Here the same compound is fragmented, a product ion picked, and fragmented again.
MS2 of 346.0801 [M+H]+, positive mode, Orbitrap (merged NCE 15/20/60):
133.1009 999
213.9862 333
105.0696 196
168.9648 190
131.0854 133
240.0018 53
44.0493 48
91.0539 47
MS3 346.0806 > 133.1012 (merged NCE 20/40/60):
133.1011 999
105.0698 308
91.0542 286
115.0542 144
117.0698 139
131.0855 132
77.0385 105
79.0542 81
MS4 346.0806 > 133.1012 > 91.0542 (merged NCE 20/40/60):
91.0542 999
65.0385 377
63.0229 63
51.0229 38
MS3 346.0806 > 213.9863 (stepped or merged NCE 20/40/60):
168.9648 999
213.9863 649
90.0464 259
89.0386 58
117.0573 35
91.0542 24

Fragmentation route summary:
C18H21BrNO+ -(C8H8BrNO)-> C10H13+ -(C3H6)-> C7H7+
C18H21BrNO+ -(C10H12)-> C8H9BrNO+
1. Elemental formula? C18H20BrNO
2. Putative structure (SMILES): Cc1ccc(C)c(C(C)NC(=O)Cc2ccc(Br)cc2)c1
